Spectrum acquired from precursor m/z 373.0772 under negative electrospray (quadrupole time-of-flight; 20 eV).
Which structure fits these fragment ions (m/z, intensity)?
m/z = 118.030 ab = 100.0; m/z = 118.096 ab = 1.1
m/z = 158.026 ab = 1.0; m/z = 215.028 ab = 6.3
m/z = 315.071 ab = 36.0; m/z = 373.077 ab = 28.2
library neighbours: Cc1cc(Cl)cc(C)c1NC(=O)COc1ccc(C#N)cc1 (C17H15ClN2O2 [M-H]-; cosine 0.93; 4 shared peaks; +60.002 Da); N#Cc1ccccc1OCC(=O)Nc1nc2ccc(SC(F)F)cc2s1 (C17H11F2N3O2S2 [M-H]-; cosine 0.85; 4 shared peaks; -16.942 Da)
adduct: [M-H]-
neutral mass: 374.0837
formula: C20H14N4O2S
groups: amide; nitrile; benzene ring; imidazole; thiazole
smiles: N#Cc1ccc(OCC(=O)Nc2ccc(-c3cn4ccsc4n3)cc2)cc1
name: 2-(4-cyanophenoxy)-N-(4-{imidazo[2,1-b][1,3]thiazol-6-yl}phenyl)acetamide
